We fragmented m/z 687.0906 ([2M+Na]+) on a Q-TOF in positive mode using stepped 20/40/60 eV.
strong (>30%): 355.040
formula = C12H16N2O5S2
